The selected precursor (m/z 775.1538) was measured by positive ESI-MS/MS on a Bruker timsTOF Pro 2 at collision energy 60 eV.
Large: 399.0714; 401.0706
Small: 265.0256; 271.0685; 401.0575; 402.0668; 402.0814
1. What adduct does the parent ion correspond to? [2M+Na]+
2. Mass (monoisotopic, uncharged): 376.0826
3. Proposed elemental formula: C18H17ClN2O5
4. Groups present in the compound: amide; benzene ring; aryl chloride
5. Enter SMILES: O=C(COc1ccccc1)NCC(=O)Nc1cc2c(cc1Cl)OCCO2
6. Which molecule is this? N-{[(7-chloro-2,3-dihydro-1,4-benzodioxin-6-yl)carbamoyl]methyl}-2-phenoxyacetamide
